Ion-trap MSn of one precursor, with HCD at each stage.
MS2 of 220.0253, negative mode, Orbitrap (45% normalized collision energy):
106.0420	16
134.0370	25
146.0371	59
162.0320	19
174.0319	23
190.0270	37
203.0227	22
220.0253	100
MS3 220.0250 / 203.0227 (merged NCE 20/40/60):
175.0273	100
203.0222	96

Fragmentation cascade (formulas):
C10H6NO5-, minus HO gives C10H5NO4-
Q: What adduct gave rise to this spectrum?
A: [M-H]-
Q: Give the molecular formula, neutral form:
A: C10H7NO5
Q: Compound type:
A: Coumarins and derivatives
Q: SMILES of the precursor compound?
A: Cc1cc(=O)oc2c([N+](=O)[O-])c(O)ccc12
